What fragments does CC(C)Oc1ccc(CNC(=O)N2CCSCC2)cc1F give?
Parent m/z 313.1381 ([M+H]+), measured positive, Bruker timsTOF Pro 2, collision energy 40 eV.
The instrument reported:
Mz: [76.021, 77.038, 87.026, 104.053, 105.034, 125.040, 130.032, 132.028]
RelativeIntensity: [11, 3, 4, 36, 4, 100, 31, 2]
assignment: ["C2H6NS+", "C6H5+", "C4H7S+", "C4H10NS+", "C7H5O+", "C7H6FO+", "C5H8NOS+", null]
CCS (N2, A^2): 179.1
